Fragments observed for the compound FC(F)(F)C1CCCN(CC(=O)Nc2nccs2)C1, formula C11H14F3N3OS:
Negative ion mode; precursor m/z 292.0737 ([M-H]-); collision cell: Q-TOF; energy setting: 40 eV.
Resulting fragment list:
234.0855:100 99.0020:19 99.0042:7 65.0138:2 214.0796:2
Ion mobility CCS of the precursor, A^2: 162.6
